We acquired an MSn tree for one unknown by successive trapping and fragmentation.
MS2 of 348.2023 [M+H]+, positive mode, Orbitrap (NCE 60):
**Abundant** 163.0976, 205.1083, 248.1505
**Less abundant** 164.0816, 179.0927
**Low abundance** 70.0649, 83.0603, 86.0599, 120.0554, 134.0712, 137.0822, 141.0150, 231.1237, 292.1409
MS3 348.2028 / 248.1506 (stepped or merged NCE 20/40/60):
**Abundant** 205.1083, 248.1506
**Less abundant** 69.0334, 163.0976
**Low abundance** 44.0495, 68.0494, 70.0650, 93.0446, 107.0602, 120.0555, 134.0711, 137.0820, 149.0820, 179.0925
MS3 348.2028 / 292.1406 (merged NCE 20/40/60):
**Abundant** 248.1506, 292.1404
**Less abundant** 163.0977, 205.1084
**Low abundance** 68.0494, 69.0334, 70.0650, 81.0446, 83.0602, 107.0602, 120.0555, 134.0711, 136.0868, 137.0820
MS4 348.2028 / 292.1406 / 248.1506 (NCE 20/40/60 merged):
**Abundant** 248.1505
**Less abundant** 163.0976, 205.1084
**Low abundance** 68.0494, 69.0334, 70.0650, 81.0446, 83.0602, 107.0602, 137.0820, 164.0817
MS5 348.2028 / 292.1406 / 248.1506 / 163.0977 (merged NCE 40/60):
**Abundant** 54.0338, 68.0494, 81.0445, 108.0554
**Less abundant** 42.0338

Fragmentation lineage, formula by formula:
C17H26N5O3+, minus C5H8O2 gives C12H18N5O+
C17H26N5O3+, minus C4H8 gives C13H18N5O3+, minus CO2 gives C12H18N5O+, minus C4H7NO gives C8H11N4+
formula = C17H25N5O3
smiles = CC(C)(C)OC(=O)N1CCN(c2cncc(N3CCCC3=O)n2)CC1
